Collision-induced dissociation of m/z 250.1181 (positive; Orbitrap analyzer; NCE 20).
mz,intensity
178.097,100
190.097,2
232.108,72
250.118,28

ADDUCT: [M+H]+
FORMULA: C12H15N3O3
FRAGMENTS: 232.108 C12H14N3O2+, 178.097 C9H12N3O+
SMILES: Cc1cc(=O)n(CCC(=O)O)c2nn(C)c(C)c12
